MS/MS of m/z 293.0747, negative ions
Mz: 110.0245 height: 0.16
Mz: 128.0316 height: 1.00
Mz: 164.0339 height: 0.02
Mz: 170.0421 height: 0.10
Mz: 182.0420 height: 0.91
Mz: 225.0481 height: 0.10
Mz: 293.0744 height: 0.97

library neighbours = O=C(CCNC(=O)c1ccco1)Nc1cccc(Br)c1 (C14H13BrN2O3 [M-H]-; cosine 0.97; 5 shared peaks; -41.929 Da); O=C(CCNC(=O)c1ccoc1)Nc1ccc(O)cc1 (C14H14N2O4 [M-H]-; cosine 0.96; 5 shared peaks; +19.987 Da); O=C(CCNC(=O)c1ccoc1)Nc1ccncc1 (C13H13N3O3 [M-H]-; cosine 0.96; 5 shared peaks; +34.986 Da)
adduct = [M-H]-
formula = C14H12F2N2O3
precursor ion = C14H11F2N2O3-
name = N-(3,4-difluorophenyl)-3-[(furan-2-yl)formamido]propanamide
smiles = O=C(CCNC(=O)c1ccco1)Nc1ccc(F)c(F)c1
instrument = Bruker timsTOF Pro 2
collision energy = 20 eV
ccs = 163.7
